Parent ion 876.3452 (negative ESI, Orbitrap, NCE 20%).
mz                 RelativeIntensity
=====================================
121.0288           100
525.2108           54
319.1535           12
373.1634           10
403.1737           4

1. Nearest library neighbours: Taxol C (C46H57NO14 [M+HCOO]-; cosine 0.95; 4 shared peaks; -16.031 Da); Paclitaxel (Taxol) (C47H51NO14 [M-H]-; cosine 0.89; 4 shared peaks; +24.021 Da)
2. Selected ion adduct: [M+HCOO]-
3. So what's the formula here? C45H53NO14
4. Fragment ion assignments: 525.2108 C29H33O9-, 319.1535 C18H23O5-
5. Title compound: Cephalomannine
6. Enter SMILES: CC=C(C)C(=O)NC(c1ccccc1)C(O)C(=O)OC1CC2(O)C(OC(=O)c3ccccc3)C3C4(OC(C)=O)COC4CC(O)C3(C)C(=O)C(OC(C)=O)C(=C1C)C2(C)C
